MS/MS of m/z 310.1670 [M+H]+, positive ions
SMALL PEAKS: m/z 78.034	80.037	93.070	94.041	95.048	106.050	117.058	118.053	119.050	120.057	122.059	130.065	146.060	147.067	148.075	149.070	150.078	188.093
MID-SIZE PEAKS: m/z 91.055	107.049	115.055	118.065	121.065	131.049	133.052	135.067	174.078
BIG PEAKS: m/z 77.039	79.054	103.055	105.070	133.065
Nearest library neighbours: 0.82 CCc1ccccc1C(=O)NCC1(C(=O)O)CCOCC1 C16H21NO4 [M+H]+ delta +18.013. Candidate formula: C17H19N5O. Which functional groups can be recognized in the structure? benzene ring. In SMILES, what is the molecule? CCOc1ccc(C2CC2Nc2ccc3nnc(C)n3n2)cc1. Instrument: Bruker timsTOF Pro 2. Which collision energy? 60 eV. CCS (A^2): 181.4.
